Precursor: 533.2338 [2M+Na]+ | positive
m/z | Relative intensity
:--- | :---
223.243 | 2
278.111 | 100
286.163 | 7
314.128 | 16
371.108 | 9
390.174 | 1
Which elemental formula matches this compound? C11H17N3O4
Main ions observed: 278.111 C11H17N3NaO4+
Instrument: Bruker timsTOF Pro 2
Which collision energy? 20 eV
Collision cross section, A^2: 218.6
